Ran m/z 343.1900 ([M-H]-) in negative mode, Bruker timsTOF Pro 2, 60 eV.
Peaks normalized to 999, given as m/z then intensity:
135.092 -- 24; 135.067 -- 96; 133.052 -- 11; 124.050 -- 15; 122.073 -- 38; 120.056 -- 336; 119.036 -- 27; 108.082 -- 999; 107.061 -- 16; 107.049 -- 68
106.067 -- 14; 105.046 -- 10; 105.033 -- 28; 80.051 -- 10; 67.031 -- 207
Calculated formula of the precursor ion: C17H23N6O2-. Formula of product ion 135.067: C6H7N4-. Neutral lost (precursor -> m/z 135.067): C11H16N2O2. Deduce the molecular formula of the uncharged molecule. C17H24N6O2. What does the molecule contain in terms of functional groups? amide; pyrazole. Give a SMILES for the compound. c1n[nH]c(C2CCOC2CN(C)C(=O)c2ccnn2CC2CCC2)n1.
